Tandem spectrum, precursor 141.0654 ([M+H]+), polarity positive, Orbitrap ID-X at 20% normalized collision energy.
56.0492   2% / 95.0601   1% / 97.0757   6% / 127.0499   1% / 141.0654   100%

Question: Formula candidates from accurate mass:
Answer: C6H8N2O2 (-3.2 ppm)
Question: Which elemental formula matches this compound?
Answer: C6H8N2O2
Question: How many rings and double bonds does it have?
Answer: 4
Question: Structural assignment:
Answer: Cc1ncn(C)c1C(=O)O
